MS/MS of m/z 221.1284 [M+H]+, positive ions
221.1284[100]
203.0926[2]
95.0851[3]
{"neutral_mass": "220.1212", "candidate_formulas": "C12H16N2O2 (-0.2 ppm), C7H17ClN6 (+3.6 ppm)", "formula": "C12H16N2O2", "precursor_ion": "C12H17N2O2+", "rdbe": "6", "smiles": "Cn1cc(C(=O)O)c(C2CC3CCC2C3)n1", "instrument": "Orbitrap ID-X", "collision_energy": "20% (normalized)"}
